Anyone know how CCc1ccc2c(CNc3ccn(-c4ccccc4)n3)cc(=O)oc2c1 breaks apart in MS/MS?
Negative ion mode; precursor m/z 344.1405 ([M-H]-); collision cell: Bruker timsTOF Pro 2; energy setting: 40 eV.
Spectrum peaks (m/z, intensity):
"Mass","Int."
"316.1480","7"
"185.0609","100"
"158.0736","32"
"157.0659","59"
"145.0642","6"
"143.0636","5"
"129.0702","19"
"117.0470","4"
Ion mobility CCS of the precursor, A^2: 194.1
